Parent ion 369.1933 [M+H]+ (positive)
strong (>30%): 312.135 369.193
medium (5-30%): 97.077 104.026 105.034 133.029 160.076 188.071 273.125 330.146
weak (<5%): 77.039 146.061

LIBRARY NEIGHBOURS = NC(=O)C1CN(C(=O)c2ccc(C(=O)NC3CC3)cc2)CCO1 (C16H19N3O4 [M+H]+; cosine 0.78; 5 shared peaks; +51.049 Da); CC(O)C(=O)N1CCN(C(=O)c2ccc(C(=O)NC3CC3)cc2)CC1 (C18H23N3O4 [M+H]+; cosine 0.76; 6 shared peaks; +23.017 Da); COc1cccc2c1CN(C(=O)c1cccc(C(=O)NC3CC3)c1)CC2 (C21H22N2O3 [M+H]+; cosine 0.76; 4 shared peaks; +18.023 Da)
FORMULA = C20H24N4O3
SMILES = c1cc(C(=O)NC2CC2)ccc1C(=O)N1CCOC(c2cnn(CC)c2)C1
NAME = N-cyclopropyl-4-[2-(1-ethyl-1H-pyrazol-4-yl)morpholine-4-carbonyl]benzamide
INSTRUMENT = Bruker timsTOF Pro 2
COLLISION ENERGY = stepped 20/40/60 eV
CCS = 184.7
